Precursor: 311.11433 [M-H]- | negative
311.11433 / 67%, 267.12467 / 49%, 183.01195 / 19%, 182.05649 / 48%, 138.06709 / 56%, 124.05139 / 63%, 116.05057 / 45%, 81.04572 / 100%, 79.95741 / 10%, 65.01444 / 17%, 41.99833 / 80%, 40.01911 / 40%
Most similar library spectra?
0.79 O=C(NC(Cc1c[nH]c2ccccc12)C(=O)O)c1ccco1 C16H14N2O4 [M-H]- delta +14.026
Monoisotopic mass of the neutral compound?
312.1222
What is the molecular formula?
C16H16N4O3
Major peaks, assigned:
267.12467 C15H15N4O-, 138.06709 C6H8N3O-, 124.05139 C5H6N3O-, 81.04572 C4H5N2-, 41.99833 CNO-
What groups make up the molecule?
carboxylic acid, amide, benzene ring, indole, pyrazole
Canonical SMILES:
[nH]1nc(C(=O)NC(Cc2c[nH]c3ccccc23)C(=O)O)cc1C
Which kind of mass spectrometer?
Orbitrap ID-X, MSn scans merged into one pseudo-MS2
Collision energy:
stepped or merged NCE 20/30/40/45/60
